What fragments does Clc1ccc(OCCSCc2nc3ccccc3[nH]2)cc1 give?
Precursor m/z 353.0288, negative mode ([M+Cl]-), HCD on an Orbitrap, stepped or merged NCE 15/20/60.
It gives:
- Dominant (> 30 %): 126.995 [C6H4ClO-] 189.048 317.051 [C16H14ClN2OS-]
